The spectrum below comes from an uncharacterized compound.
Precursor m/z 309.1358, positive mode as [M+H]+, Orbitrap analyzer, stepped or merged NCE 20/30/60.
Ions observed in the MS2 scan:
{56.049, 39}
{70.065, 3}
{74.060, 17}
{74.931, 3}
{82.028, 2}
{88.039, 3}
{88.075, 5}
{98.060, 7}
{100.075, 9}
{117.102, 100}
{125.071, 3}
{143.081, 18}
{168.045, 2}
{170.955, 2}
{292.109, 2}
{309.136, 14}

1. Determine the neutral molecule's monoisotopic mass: 308.1285
2. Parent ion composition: C14H18FN4O3+
3. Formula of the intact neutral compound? C14H17FN4O3
4. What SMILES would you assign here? NCC1CN(C(=O)NCc2noc3ccc(F)cc23)CCO1
